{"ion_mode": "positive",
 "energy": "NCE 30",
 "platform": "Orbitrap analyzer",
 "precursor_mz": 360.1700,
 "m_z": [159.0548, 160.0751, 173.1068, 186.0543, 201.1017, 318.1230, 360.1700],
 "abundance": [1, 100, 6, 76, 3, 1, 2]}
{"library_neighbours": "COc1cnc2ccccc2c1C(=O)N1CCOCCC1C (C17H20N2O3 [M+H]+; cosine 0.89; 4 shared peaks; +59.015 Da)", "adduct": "[M+H]+", "formula": "C22H21N3O2", "precursor_ion": "C22H22N3O2+", "fragments": "186.0543 C11H8NO2+, 173.1068 C11H13N2+, 160.0751 C10H10NO+", "smiles": "N(C(=O)c1cn(C)c(=O)c2ccccc12)c1cccc2c1ccn2C(C)C"}
